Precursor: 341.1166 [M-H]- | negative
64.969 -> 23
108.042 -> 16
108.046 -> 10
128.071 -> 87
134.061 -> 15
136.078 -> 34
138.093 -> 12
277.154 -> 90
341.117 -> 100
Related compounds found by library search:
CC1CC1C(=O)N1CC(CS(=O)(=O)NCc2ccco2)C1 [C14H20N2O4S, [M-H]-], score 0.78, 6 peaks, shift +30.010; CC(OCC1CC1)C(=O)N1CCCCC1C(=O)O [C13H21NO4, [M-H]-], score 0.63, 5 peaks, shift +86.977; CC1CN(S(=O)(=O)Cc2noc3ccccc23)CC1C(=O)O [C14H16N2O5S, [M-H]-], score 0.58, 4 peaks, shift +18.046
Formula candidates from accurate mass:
C18H27ClS2 (-1.2 ppm), C13H24FO7P (-1.4 ppm), C19H14N6O (+2.8 ppm), C15H22N2O5S (-3.1 ppm), C13H16F2N6O3 (-3.9 ppm); 72 CHNOPSFCl formulas within 10 ppm
Neutral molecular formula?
C15H22N2O5S
Fragment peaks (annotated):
134.061 C8H8NO-; 128.071 C6H10NO2-; 64.969 HO2S-
Proposed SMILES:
O=S(=O)(CC1CN(C(=O)C2CCOCC2)C1)NCc1ccco1
What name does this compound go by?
N-[(furan-2-yl)methyl]-1-[1-(oxane-4-carbonyl)azetidin-3-yl]methanesulfonamide
MS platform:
Bruker timsTOF Pro 2
CE:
20/40/60 eV combined
CCS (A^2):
199.9
